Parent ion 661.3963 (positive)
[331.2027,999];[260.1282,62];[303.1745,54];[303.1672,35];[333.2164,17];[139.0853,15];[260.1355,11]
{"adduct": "[2M+H]+", "formula": "C19H26N2O3", "fragments": "331.2027 C19H27N2O3+; 260.1282 C15H18NO3+", "smiles": "COc1ccc2c(c1)CC(C(=O)N1CCC(N3CCCC3)C1)CO2", "instrument": "Bruker timsTOF Pro 2", "collision_energy": "stepped 20/40/60 eV", "ccs": "241.6"}
